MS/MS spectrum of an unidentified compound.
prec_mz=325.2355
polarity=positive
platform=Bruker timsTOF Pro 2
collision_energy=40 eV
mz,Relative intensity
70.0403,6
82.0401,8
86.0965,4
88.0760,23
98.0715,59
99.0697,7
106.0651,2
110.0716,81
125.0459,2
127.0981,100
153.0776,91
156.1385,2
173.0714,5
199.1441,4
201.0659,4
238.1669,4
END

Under [M+H]+, neutral M equals 325.2355 - 1.0073 = 324.2282 Da.
Within 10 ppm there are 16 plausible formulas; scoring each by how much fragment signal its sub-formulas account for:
C15H28N6O2 +2.6 ppm, 98%
C10H26F2N10 -8.6 ppm, 48%
C20H28N4 -9.8 ppm, 71%
Alternative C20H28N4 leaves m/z 153.0776 unexplained; C15H28N6O2 annotates it as C6H9N4O+.
The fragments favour C15H28N6O2 (+2.6 ppm; RDBE 5).
Consistent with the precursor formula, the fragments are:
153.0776 C6H9N4O+, loss of C9H20N2O
127.0981 C5H11N4+, loss of C10H18N2O2
110.0716 C5H8N3+, loss of C10H21N3O2
98.0715 C4H8N3+, loss of C11H21N3O2
88.0760 C4H10NO+, loss of C11H19N5O
Putative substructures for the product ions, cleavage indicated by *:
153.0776 *C(=O)NCc1nncn1CC
127.0981 *NCc1nncn1CC
110.0716 *Cc1nncn1CC
98.0715 *c1nncn1CC
Correct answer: CCn1cnnc1CNC(=O)NCC(C)(CC)N1CCOCC1 with formula C15H28N6O2
